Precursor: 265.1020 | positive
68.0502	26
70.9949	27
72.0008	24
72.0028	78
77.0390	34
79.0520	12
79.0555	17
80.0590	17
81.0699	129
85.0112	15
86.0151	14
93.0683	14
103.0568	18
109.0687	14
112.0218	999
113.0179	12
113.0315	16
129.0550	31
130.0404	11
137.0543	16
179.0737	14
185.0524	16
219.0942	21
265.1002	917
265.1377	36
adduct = [M+H-H2O]+
candidate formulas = C11H15FN6S (-3.6 ppm), C13H18N2O3S (+5.2 ppm), C16H14F4 (+7.5 ppm), C8H16F2N6OS (-7.6 ppm), C14H11FN6 (+8.4 ppm); 31 CHNOPSFCl formulas within 10 ppm
formula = C13H18N2O3S
fragments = 112.0218 C5H6NS+; 81.0699 C6H9+; 77.0390 C6H5+
groups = carboxylic acid, amide, thiazole
smiles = Cc1csc(CNC(=O)C2CCCC(C(=O)O)C2)n1
instrument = Bruker timsTOF Pro 2
collision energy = stepped 20/40/60 eV
ccs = 154.3
